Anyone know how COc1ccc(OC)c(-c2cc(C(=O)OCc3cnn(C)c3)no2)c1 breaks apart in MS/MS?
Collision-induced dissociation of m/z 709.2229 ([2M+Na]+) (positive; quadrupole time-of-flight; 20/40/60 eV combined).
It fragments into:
tall: 366.106 | medium: 95.060, 121.065, 322.117
Ion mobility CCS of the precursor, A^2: 273.1
